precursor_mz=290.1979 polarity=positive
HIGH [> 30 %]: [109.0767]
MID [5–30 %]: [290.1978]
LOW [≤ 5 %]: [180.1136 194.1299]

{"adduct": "[M+H]+", "candidate_formulas": "C15H23N5O (+1.3 ppm), C15H31NS2 (+2.9 ppm), C14H27NO5 (+5.9 ppm); 7 CHNOPSFCl formulas within 10 ppm", "formula": "C15H23N5O", "precursor_ion": "C15H24N5O+", "groups": "secondary amine; imidazole; pyrazole", "smiles": "Cc1nn(C)cc1CNC1CCCOC1c1nccn1C", "instrument": "Bruker timsTOF Pro 2", "collision_energy": "20 eV", "ccs": "167.1"}
